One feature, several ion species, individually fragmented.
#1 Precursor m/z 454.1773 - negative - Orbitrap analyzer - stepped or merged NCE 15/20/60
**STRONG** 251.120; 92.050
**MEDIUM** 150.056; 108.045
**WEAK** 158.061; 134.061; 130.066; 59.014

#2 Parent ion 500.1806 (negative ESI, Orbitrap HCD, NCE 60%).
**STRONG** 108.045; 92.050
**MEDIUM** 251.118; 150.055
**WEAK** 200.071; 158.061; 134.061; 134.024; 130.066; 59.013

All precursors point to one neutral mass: 455.1846 from 454.1773 as [M-H]-, 455.1824 from 500.1806 as [M+HCOO]-.
Which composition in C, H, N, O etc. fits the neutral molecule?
C27H25N3O4
What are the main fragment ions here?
from the [M+HCOO]- precursor, 251.118 C16H15N2O-; 150.055 C8H8NO2-; 108.045 C6H6NO-; 92.050 C6H6N-
2D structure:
CC(=O)N1CC(C(=O)N2c3ccccc3CCC2C(=O)Nc2ccccc2)Oc2ccccc21
